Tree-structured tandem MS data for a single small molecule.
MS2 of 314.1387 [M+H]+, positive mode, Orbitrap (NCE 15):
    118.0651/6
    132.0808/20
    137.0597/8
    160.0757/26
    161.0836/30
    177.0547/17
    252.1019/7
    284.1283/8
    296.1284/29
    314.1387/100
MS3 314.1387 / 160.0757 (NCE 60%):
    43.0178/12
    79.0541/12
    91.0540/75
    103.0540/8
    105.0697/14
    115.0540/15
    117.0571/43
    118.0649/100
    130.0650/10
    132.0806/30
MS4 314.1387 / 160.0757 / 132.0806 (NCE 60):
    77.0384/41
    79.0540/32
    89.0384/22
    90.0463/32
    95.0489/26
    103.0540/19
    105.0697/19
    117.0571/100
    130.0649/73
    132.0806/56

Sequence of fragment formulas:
C18H20NO4+, minus C8H10O3 gives C10H10NO+, minus CO gives C9H10N+
{"formula": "C18H19NO4", "name": "1-(2,3-dihydro-1H-indol-1-yl)-2-[4-(hydroxymethyl)-2-methoxyphenoxy]ethanone", "smiles": "COc1cc(CO)ccc1OCC(=O)N1CCc2ccccc21"}
